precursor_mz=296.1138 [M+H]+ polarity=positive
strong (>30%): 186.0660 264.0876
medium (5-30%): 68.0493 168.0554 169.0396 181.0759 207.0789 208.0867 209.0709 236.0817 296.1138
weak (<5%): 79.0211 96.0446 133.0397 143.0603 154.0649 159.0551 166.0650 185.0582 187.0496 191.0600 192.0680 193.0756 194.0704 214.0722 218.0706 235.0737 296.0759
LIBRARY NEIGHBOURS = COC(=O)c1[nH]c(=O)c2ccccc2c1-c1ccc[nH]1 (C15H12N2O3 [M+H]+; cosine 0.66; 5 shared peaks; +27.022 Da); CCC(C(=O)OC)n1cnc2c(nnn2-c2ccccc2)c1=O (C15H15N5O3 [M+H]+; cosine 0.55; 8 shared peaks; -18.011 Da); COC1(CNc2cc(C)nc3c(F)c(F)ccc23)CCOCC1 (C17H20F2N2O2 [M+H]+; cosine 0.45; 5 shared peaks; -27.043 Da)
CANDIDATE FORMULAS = C15H21NOS2 (+0.2 ppm), C15H13N5O2 (-1.4 ppm), C10H14ClN9 (+1.5 ppm), C8H18F4N3O2P (-2.6 ppm), C9H18ClF4N3O (-3.1 ppm); 15 CHNOPSFCl formulas within 5 ppm
FORMULA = C15H13N5O2
FRAGMENTS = 264.0876 C14H10N5O+
NEUTRAL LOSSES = CH4O (methanol) to 264.0876
SMILES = c1cccc(-n2nnc3c(=O)n(CC#CCOC)cnc32)c1
INSTRUMENT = Orbitrap ID-X
COLLISION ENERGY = 20% (normalized)
